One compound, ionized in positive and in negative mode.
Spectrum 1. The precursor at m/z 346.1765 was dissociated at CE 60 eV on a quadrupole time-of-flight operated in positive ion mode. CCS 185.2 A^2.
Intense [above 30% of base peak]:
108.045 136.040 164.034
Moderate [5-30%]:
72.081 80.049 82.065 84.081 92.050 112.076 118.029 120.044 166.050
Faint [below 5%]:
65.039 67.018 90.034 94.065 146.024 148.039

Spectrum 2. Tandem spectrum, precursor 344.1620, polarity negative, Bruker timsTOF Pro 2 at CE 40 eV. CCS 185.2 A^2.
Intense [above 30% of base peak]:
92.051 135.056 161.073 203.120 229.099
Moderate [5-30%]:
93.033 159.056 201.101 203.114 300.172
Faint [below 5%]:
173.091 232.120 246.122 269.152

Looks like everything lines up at 345.1692 from 346.1765 as [M+H]+; 345.1693 from 344.1620 as [M-H]- neutral.
1. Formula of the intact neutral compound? C18H23N3O4
2. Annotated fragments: from the [M+H]+ precursor, 164.034 C8H6NO3+, 136.040 C7H6NO2+, 108.045 C6H6NO+, 92.050 C6H6N+, 80.049 C5H6N+
3. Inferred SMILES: Cc1ncc(C(=O)O)cc1C(=O)N1CCC(C(=O)N2CCCC2)CC1
